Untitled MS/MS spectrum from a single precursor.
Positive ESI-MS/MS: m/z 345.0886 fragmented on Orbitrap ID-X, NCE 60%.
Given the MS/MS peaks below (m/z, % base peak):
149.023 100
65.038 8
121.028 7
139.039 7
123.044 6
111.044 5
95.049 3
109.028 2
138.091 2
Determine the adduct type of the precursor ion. [M+H]+. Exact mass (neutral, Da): 344.0831. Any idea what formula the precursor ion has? C17H17N2O4S+. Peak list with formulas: 149.023 C8H5O3+; 121.028 C7H5O2+; 65.038 C5H5+. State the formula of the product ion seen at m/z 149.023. C8H5O3+. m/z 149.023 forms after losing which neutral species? C9H12N2OS. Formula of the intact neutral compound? C17H16N2O4S. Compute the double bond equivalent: 11. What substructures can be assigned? amide, phenol, aniline nitrogen, benzene ring. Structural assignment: Cc1cc(C)c(O)c(NC(=S)NC(=O)c2ccc3c(c2)OCO3)c1. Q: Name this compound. N-[(2-hydroxy-3,5-dimethylphenyl)carbamothioyl]-1,3-benzodioxole-5-carboxamide.
